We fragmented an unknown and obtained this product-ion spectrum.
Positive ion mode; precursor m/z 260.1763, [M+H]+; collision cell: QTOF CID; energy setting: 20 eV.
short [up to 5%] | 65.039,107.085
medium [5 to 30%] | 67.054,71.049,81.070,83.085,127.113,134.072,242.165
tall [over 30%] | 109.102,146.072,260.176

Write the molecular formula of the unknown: C15H21N3O
Which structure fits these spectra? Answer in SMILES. c1(NCC2CCOC(C)(C)C2)ccc(C#N)c(C)n1
Name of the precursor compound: 6-{[(2,2-dimethyloxan-4-yl)methyl]amino}-2-methylpyridine-3-carbonitrile
